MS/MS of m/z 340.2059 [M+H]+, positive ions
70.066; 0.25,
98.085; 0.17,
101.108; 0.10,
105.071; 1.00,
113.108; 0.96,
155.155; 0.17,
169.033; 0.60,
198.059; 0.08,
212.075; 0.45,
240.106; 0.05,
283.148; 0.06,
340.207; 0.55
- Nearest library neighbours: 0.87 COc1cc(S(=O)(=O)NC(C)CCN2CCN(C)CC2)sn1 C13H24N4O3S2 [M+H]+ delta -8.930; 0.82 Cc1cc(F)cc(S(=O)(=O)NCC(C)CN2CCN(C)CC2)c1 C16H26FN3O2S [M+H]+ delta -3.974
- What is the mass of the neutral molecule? 339.1980
- Formula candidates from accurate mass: C14H30FN3O3S (-1.7 ppm), C17H29N3O2S (+1.7 ppm), C12H24F3N7O (-2.4 ppm); 27 CHNOPSFCl formulas within 10 ppm
- Top-ranked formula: C17H29N3O2S
- Determine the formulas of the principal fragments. 169.033 C8H9O2S+, 113.108 C6H13N2+, 105.071 C8H9+
- Best-matching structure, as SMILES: CCc1ccccc1S(=O)(=O)NC(C)CCN1CCN(C)CC1
- Best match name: 2-ethyl-N-[4-(4-methylpiperazin-1-yl)butan-2-yl]benzene-1-sulfonamide
- Which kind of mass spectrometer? Bruker timsTOF Pro 2
- Collision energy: 40 eV
- CCS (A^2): 177.7
